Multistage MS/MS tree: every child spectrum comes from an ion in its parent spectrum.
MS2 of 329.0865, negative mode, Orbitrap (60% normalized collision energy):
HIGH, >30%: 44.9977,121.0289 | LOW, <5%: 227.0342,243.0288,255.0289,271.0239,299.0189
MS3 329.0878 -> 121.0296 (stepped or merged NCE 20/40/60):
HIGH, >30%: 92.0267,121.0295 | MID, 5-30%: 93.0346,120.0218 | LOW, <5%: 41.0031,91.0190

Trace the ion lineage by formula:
C14H17O9- -(C7H12O7)-> C7H5O2-
1. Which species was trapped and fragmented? [M+HCOO]-
2. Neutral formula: C13H16O7
3. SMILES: O=Cc1ccc(OC2OC(CO)C(O)C(O)C2O)cc1
4. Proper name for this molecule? Helicide
